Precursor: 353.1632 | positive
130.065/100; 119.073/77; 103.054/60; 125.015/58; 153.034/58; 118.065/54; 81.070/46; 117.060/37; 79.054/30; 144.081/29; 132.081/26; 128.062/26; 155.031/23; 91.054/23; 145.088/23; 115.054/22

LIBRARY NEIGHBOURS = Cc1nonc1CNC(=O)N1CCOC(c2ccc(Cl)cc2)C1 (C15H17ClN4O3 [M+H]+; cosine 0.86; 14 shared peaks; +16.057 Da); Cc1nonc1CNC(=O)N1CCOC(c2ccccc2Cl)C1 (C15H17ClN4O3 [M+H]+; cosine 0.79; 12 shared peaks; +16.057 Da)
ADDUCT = [M+H]+
CANDIDATE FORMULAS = C18H25ClN2O3 (+1.6 ppm), C8H23ClF2N8O3 (+2.7 ppm), C12H26ClN6O2P (+4.5 ppm), C21H21FN2O2 (-7.9 ppm), C14H26F5O2P (-8.9 ppm); 59 CHNOPSFCl formulas within 10 ppm
FORMULA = C18H25ClN2O3
SMILES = COC1CCC(NC(=O)N2CCOC(c3ccc(Cl)cc3)C2)CC1
INSTRUMENT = Bruker timsTOF Pro 2
COLLISION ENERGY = 60 eV
CCS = 190.6
